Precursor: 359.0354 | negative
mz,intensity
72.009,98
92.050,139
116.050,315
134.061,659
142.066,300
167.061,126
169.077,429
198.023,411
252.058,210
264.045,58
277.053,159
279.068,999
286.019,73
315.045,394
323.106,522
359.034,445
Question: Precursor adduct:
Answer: [M-H]-
Question: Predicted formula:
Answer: C18H14Cl2N2O2
Question: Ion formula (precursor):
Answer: C18H13Cl2N2O2-
Question: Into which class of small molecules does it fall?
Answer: Harmala alkaloids
Question: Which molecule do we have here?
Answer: GNF-Pf-4188
Question: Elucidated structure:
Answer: O=C(O)C1Cc2c([nH]c3ccccc23)C(c2ccc(Cl)cc2Cl)N1
Question: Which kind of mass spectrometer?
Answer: Orbitrap ID-X, MSn scans merged into one pseudo-MS2
Question: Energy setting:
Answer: merged NCE 15/20/40/60
